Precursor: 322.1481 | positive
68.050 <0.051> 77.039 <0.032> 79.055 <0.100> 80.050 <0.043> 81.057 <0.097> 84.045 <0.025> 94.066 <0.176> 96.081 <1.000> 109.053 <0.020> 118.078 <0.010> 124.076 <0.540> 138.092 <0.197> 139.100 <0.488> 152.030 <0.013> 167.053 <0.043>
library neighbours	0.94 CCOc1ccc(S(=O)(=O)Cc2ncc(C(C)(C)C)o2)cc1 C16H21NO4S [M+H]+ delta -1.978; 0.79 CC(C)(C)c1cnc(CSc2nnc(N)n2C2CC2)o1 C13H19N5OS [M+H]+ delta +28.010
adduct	[M+H]+
formula	C17H23NO3S
smiles	CC(C)c1ccc(S(=O)(=O)Cc2ncc(C(C)(C)C)o2)cc1
instrument	Bruker timsTOF Pro 2
collision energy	40 eV
ccs	184.2
